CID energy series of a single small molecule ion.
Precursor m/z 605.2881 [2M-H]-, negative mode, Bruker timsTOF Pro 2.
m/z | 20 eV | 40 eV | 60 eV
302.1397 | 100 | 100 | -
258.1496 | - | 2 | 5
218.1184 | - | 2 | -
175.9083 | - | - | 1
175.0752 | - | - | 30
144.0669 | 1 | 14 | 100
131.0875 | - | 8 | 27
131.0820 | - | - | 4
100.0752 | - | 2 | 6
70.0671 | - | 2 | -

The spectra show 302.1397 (C17H20NO4-) as the strongest signal at low energy, with 144.0669 (C6H10NO3-) taking its place at high energy.
- Write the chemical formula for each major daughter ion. 302.1397 C17H20NO4-, 175.0752 C11H11O2-, 144.0669 C6H10NO3-, 131.0875 C10H11-
- What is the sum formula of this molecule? C17H21NO4
- Can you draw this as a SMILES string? O=C(O)CC1CN(C(=O)C2CCCc3ccccc32)CCO1
